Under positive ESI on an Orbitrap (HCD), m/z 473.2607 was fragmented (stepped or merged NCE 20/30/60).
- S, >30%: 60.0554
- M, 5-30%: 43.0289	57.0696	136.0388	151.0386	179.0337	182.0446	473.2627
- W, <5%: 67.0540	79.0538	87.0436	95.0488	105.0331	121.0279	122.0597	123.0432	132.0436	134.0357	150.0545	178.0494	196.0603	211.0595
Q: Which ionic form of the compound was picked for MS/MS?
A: [M+H]+
Q: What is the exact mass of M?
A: 472.2533
Q: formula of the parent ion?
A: C21H37N4O8+
Q: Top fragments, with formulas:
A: 151.0386 C8H7O3+; 60.0554 CH6N3+; 57.0696 C4H9+
Q: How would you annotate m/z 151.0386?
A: C8H7O3+
Q: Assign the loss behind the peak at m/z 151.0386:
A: C13H30N4O5
Q: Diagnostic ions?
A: 57.0696 = butyl cation
Q: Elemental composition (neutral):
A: C21H36N4O8
Q: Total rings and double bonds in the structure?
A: 6
Q: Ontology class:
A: Fatty Acyls / Fatty acid esters
Q: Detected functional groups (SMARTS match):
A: carboxylic acid; ester; amide; alcohol; methoxy; guanidine
Q: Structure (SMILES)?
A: CCCCCCCC(=O)OCC(O)C(OC)C1OC(C(=O)O)=CC(N=C(N)N)C1NC(C)=O
Q: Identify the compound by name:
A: Laninamivir octanoate
